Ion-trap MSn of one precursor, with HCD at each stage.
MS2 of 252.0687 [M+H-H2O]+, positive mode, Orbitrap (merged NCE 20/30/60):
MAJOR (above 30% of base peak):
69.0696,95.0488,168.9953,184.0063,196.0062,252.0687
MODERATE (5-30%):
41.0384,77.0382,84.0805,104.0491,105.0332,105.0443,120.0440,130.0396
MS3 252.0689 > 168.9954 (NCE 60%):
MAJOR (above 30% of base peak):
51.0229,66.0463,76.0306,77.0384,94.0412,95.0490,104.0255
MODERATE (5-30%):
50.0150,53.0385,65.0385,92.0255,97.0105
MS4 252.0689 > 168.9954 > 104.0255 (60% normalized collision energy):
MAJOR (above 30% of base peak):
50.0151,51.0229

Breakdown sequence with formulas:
C12H14NO3S+ -(C5H9N)-> C7H5O3S+ -(HO2S)-> C7H4O+
FORMULA	C12H15NO4S
SMILES	O=S(=O)(c1ccccc1C(=O)O)N1CCCCC1
NAME	2-(piperidin-1-ylsulfonyl)benzoic acid
